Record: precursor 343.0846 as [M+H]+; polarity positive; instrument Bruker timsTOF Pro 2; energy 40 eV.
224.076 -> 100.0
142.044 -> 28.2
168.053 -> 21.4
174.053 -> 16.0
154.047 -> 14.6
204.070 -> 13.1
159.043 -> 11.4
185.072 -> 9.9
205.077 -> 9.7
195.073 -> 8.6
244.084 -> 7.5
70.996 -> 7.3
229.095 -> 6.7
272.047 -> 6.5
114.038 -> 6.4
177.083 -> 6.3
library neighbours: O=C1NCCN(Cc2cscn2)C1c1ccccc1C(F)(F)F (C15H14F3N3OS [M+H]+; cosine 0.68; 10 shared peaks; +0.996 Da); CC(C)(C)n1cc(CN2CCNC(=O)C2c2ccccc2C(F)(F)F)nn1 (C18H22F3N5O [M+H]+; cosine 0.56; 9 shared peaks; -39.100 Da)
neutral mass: 342.0762
candidate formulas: C13H12F2N4O5 (-0.7 ppm), C14H13F3N4OS (+3.2 ppm), C11H17F3N4OS2 (-6.6 ppm), C9H16FN4O7P (+9.5 ppm); 104 CHNOPSFCl formulas within 10 ppm
formula: C14H13F3N4OS
fragments: 224.076 C11H10F2N2O+, 204.070 C11H9FN2O+, 174.053 C8H7F3N+
groups: lactam; tertiary amine; benzene ring; piperazine; trifluoromethyl
smiles: O=C1NCCN(Cc2csnn2)C1c1ccccc1C(F)(F)F
